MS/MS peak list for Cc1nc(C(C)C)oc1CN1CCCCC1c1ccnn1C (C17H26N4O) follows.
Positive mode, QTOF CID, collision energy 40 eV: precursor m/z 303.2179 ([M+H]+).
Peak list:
{"peak_list": [[83.0615, 3], [96.0452, 3], [96.0816, 5], [108.0816, 7], [110.0613, 3], [110.0974, 6], [123.0686, 2], [138.0922, 100], [166.1343, 2]]}
